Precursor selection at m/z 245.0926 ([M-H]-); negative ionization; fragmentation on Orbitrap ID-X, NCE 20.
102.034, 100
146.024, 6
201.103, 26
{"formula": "C13H14N2O3", "smiles": "CC(C)Cn1nc(C(=O)O)c2ccccc2c1=O"}
